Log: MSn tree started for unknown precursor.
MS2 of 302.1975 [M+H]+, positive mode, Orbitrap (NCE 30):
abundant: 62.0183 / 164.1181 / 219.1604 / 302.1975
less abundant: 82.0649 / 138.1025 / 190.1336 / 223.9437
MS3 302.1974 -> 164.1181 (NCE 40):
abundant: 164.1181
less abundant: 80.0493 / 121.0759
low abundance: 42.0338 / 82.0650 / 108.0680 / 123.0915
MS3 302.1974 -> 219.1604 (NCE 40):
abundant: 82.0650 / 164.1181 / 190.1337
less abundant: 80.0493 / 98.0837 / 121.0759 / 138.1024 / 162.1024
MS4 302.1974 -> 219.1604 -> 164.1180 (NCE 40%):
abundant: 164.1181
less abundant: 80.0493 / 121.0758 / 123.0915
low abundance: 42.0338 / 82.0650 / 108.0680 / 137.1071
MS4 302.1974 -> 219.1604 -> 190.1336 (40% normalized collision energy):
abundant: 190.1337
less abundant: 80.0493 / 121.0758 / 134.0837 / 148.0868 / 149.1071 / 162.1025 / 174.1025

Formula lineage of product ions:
C16H24N5O+ -(C7H10N2O)-> C9H14N3+
C16H24N5O+ -(C4H5NO)-> C12H19N4+ -(C3H5N)-> C9H14N3+
C16H24N5O+ -(C4H5NO)-> C12H19N4+ -(CH3N)-> C11H16N3+
Identify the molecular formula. C16H23N5O. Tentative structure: Cc1nc(C)c(C)c(N2CCN(Cc3cc(C)on3)CC2)n1.
